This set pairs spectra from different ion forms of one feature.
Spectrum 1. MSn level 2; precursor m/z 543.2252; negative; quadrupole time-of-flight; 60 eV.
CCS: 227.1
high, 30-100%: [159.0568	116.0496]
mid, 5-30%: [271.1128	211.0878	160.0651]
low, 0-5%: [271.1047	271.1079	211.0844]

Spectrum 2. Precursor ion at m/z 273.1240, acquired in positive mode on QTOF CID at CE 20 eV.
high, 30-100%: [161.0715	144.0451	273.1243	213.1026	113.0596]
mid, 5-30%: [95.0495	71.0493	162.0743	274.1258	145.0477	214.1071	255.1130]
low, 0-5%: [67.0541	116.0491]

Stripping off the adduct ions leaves 272.1162 from 543.2252 as [2M-H]-, 272.1167 from 273.1240 as [M+H]+.
Which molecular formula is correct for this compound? C15H16N2O3. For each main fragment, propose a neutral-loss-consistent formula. from the [M+H]+ precursor, 213.1026 C13H13N2O+; 161.0715 C9H9N2O+; 144.0451 C9H6NO+; 113.0596 C6H9O2+; 95.0495 C6H7O+. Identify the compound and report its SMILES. O=C(O)CC(NC(=O)c1ccc(CC#N)cc1)C1CC1. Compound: 3-{[4-(cyanomethyl)phenyl]formamido}-3-cyclopropylpropanoic acid.
